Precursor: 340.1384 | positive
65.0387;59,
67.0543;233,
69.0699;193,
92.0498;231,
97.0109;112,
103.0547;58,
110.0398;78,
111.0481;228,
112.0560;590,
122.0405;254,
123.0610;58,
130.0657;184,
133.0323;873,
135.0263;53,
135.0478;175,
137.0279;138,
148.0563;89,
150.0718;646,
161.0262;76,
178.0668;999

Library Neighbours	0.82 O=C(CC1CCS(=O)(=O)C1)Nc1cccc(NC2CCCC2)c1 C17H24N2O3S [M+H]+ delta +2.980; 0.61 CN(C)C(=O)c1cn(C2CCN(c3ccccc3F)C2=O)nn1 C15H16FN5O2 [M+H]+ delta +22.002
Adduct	[M+H]+
Formula	C17H22FNO3S
Fragments	178.0668 C10H9FNO+; 150.0718 C9H9FN+; 133.0323 C5H9O2S+
Smiles	O=C(CC1CCS(=O)(=O)C1)N(c1ccccc1F)C1CCCC1
Instrument	Bruker timsTOF Pro 2
Collision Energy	60 eV
Ccs	174.8
